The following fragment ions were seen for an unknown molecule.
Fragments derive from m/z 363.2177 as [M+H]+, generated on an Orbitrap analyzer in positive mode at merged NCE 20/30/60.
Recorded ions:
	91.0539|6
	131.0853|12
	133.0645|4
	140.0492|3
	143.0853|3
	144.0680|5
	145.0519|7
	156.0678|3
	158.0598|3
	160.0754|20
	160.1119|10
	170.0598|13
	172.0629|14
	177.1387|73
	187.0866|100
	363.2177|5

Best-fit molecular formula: C22H26N4O. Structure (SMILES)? COc1ccc(-c2[nH]ncc2CN2CC(CN)C(c3ccccc3)C2)cc1.
